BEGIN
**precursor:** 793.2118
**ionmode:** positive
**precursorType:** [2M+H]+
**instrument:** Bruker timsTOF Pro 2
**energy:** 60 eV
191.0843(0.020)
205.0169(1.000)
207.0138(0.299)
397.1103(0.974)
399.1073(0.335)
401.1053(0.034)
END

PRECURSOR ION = C34H43Cl2N8O6S2+
FORMULA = C17H21ClN4O3S
SMILES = CS(=O)(=O)NCC1CCN(C(=O)c2ccn(-c3ccccc3Cl)n2)CC1
